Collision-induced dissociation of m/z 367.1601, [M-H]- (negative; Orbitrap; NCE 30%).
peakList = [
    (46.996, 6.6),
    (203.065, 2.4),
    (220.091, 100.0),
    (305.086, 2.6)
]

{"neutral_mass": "368.1671", "formula": "C20H24N4OS", "fragments": "220.091 C11H14N3S-, 46.996 CH3S-", "smiles": "CSCCC(NC(=O)NCCc1ccccc1)c1nc2ccccc2[nH]1"}
